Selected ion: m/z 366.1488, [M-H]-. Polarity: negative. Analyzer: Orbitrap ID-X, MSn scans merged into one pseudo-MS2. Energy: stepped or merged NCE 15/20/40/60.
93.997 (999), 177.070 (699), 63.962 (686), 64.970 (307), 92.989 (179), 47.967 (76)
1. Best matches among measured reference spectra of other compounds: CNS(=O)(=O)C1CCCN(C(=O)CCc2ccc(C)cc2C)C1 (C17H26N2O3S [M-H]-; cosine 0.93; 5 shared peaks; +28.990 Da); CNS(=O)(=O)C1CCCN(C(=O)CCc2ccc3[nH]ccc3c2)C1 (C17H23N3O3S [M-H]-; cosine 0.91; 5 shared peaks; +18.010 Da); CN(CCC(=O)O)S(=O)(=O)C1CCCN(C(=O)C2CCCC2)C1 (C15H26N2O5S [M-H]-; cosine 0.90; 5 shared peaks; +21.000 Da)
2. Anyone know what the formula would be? C17H25N3O4S
3. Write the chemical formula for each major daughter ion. 177.070 C6H13N2O2S-; 93.997 CH4NO2S-; 63.962 O2S-
4. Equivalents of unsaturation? 7
5. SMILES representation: CNS(=O)(=O)C1CCN(C(=O)NC2COc3c(C)cccc3C2)CC1
